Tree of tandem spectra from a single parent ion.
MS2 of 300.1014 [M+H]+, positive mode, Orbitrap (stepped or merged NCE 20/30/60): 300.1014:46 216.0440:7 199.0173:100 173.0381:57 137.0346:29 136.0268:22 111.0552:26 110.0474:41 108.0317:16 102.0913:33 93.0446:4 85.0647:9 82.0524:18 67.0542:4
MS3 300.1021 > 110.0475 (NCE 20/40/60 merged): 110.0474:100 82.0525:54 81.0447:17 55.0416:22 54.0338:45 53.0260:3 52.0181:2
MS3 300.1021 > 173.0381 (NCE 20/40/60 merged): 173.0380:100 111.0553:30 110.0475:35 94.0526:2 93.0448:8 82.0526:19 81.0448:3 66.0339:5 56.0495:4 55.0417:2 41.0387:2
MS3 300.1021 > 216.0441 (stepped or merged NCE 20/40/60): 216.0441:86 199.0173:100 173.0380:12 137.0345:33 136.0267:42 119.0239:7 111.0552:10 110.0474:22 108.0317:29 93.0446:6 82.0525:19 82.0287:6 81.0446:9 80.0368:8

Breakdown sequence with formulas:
C12H18N3O4S+ -(C7H12NO3S)-> C5H6N2O+
C12H18N3O4S+ -(C6H9NO2)-> C6H9N2O2S+
C12H18N3O4S+ -(C5H8O)-> C7H10N3O3S+
1. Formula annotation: C12H17N3O4S
2. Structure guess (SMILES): CS(=O)(=O)c1ccc(NC(=O)NC2CCOCC2)cn1
